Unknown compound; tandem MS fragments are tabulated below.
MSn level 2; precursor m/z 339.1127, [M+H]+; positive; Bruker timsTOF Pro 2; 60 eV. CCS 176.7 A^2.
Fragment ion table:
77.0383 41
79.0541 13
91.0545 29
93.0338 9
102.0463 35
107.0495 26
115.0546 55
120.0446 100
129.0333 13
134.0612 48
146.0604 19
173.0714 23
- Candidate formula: C14H18N4O4S
- SMILES: C(C)(C(N)=O)N(C)S(=O)(=O)c1cnn(-c2ccccc2OC)c1
